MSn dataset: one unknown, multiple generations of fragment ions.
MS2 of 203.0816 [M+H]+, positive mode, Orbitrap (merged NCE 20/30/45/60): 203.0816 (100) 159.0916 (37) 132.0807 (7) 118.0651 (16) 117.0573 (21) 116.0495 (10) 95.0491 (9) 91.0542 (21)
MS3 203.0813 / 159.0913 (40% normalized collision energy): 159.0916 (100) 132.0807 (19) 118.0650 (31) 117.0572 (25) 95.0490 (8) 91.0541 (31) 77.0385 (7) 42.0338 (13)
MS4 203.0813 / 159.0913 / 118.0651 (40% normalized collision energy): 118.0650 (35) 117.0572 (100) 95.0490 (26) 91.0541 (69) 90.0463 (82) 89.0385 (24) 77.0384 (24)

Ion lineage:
C11H11N2O2+, minus CO2 gives C10H11N2+, minus C2H3N gives C8H8N+
FORMULA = C11H10N2O2
SMILES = Cn1ncc(C(=O)O)c1-c1ccccc1
